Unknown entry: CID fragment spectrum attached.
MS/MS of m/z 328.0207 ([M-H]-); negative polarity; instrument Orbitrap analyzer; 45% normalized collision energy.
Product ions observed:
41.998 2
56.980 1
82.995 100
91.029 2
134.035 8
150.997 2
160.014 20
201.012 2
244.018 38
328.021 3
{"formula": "C15H11N3O2S2", "groups": "amide, pyridine, thiophene", "smiles": "O=C(Nc1cccc(NC(=O)c2cccs2)n1)c1cccs1"}
